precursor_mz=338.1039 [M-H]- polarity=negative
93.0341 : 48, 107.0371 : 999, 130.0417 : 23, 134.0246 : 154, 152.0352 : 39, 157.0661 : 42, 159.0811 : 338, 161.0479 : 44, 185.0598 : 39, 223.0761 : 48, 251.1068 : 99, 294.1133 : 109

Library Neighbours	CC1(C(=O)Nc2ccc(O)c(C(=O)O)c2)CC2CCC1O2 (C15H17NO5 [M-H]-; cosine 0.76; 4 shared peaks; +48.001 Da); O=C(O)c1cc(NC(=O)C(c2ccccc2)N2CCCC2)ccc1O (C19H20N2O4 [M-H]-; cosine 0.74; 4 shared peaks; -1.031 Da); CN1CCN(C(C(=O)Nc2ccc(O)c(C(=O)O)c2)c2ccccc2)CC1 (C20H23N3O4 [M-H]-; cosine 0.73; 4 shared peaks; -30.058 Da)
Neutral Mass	339.1107
Formula	C19H17NO5
Neutral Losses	CO2 (carbon dioxide) to 294.1133
Smiles	O=C(O)c1cc(NC(=O)C2CC23CCOc2ccccc23)ccc1O
Name	5-({2,3-dihydrospiro[1-benzopyran-4,1'-cyclopropan]-3'-yl}amido)-2-hydroxybenzoic acid
Instrument	Bruker timsTOF Pro 2
Collision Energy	40 eV
Ccs	178.9
